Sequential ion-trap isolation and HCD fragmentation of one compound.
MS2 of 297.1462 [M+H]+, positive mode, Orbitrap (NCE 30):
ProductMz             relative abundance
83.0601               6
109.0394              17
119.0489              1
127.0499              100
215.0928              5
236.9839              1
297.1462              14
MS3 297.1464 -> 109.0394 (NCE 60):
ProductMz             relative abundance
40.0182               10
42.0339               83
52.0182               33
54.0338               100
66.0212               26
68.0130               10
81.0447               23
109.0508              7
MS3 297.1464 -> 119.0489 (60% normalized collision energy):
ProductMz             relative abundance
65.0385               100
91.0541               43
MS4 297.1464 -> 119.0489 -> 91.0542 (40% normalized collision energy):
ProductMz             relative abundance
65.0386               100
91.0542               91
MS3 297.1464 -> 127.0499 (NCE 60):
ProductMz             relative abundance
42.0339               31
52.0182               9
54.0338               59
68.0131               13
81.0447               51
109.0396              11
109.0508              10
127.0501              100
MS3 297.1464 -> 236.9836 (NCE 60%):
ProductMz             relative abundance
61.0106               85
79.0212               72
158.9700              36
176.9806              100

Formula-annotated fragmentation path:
C15H17N6O+ -(C10H12N4)-> C5H5N2O+
Q: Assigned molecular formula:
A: C15H16N6O
Q: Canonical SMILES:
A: Cc1cc(C)n(-c2ccc(NC(=O)c3cn(C)cn3)cn2)n1
